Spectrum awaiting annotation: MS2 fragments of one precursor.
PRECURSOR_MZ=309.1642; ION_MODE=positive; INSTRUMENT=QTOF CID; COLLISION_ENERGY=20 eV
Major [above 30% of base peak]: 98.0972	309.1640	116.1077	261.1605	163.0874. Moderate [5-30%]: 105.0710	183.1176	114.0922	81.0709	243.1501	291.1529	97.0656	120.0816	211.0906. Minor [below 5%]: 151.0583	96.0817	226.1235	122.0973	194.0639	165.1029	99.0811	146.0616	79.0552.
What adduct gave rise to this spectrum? [M+H]+
Neutral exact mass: 308.1558
What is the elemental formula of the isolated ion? C16H25N2O2S+
Top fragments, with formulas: 261.1605 C15H21N2O2+; 116.1077 C6H14NO+; 98.0972 C6H12N+
What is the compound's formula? C16H24N2O2S
Count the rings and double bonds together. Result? 6
Annotated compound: 3-({3-[(methylsulfanyl)methyl]phenyl}methyl)-1-[(1r,4r)-4-hydroxycyclohexyl]urea
Can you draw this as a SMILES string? CSCc1cccc(CNC(=O)NC2CCC(O)CC2)c1
